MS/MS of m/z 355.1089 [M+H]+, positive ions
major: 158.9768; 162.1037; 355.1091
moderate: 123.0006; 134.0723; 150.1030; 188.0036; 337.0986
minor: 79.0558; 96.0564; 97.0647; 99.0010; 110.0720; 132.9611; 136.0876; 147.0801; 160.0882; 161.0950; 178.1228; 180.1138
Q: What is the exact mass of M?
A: 354.1014
Q: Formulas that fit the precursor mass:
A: C16H20Cl2N4O (+0.6 ppm), C12H12F2N8O3 (+4.5 ppm), C10H22F3N2O4PS (+7.4 ppm); 110 CHNOPSFCl formulas within 10 ppm
Q: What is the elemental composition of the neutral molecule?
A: C16H20Cl2N4O
Q: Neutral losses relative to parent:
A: H2O (water) to 337.0986
Q: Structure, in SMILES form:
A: Cc1nnc(C2CC(O)C(CNCc3ccc(Cl)c(Cl)c3)C2)[nH]1
Q: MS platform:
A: Bruker timsTOF Pro 2
Q: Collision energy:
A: 20/40/60 eV combined
Q: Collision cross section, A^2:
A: 191.4
